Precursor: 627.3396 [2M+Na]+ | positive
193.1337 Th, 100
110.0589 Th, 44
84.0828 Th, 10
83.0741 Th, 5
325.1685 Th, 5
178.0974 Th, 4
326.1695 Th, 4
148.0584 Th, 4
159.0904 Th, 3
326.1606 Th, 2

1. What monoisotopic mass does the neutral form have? 302.1743
2. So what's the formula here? C16H22N4O2
3. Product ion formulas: 193.1337 C11H17N2O+; 178.0974 C9H12N3O+; 110.0589 C6H8NO+; 84.0828 C5H10N+; 83.0741 C5H9N+
4. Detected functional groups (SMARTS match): tertiary amine; piperidine
5. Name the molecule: 2-(5-cyclopropyl-1,2,4-oxadiazol-3-yl)-1-[(4,5-dimethyl-1,3-oxazol-2-yl)methyl]piperidine
6. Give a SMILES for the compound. Cc1nc(CN2CCCCC2c2noc(C3CC3)n2)oc1C
7. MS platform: Bruker timsTOF Pro 2
8. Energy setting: 60 eV
9. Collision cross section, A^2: 240.1
